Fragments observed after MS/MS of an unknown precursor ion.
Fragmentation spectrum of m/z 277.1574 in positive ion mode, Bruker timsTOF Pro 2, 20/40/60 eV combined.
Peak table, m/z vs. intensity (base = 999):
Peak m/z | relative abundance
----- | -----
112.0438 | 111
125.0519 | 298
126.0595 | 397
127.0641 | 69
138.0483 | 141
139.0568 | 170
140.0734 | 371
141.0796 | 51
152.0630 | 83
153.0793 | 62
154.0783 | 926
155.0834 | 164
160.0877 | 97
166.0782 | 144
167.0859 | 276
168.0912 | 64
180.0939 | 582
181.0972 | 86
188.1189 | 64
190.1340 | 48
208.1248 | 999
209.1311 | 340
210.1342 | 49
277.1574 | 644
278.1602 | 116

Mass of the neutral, [M+H]+ basis: 277.1574 - 1.0073 = 276.1501 Da
10 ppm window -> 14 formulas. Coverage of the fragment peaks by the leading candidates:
C13H17FN6 +0.9 ppm, 85%
C12H24N2O3S -2.3 ppm, 72%
C10H18F2N6O -3.2 ppm, 76%
C20H20O -4.7 ppm, 65%
C8H20N8OS +7.4 ppm, 53%
Result: C13H17FN6 explains the most MS/MS signal at +0.9 ppm, RDBE 8.
Sub-formulas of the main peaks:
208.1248 C11H15FN3+, loss of C2H3N3
180.0939 C9H11FN3+, loss of C4H7N3
166.0782 C8H9FN3+, loss of C5H9N3
154.0783 C7H9FN3+, loss of C6H9N3
138.0483 C6H5FN3+, loss of C7H13N3
126.0595 C6H7FN2+, loss of C7H11N4
125.0519 C6H6FN2+, loss of C7H12N4
Fragmentation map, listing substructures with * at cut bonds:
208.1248 *C1CCN(c2ncnc(CC)c2F)CC1
138.0483 *N(*)c1ncnc(CC)c1F
126.0595 *c1ncnc(CC)c1F
125.0519 *c1ncnc(CC)c1F
With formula C13H17FN6, the structure that explains the spectrum is CCc1ncnc(N2CCC(n3ccnn3)CC2)c1F.
